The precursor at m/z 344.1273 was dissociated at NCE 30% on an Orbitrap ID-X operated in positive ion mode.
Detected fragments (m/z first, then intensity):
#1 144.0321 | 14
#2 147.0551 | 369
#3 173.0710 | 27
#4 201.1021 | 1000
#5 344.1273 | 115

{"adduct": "[M+H]+", "neutral_mass": "343.1200", "formula": "C17H18ClN5O", "rdbe": "11", "groups": "benzene ring; piperidine; pyrimidine; aryl chloride", "smiles": "CN(c1ncc(Cl)cn1)C1CCN(c2nc3ccccc3o2)CC1"}
